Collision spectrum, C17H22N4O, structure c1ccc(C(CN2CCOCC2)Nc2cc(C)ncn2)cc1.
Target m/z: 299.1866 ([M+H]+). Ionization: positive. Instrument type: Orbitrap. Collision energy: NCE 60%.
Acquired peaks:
Major: [190.123, 117.070, 105.070, 91.054]
Moderate: [212.118, 144.081, 130.065, 129.070, 128.062, 118.065, 115.054, 103.054]
